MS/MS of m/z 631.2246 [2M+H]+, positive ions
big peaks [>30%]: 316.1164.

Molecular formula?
C15H16F3NO3
Anyone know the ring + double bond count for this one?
7
Which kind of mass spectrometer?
Bruker timsTOF Pro 2
CE:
20 eV
Collision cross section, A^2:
236.9
